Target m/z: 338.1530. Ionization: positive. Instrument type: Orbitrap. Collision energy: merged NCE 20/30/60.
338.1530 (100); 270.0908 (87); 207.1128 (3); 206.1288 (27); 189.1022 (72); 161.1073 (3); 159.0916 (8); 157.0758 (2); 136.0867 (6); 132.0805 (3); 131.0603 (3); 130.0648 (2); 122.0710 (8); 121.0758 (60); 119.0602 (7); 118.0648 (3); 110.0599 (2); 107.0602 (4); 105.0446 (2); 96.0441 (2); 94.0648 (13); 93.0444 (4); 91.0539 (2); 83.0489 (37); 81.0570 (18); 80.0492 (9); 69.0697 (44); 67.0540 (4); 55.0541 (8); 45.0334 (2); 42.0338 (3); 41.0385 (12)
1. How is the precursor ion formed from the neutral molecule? [M+H]+
2. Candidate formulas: C16H23N3O3S (-0.9 ppm), C17H16FN7 (+1.8 ppm), C16H20F5NO (-2.3 ppm), C18H24ClNO3 (+3.7 ppm); 24 CHNOPSFCl formulas within 5 ppm
3. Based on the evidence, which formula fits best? C16H23N3O3S
4. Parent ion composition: C16H24N3O3S+
5. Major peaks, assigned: 270.0908 C11H16N3O3S+, 189.1022 C11H13N2O+, 121.0758 C7H9N2+
6. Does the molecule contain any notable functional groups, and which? sulfonamide; pyridine; pyrrolidine
7. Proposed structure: CC1CC(NS(=O)(=O)c2cccc(N3CC4COCC4C3)n2)C1
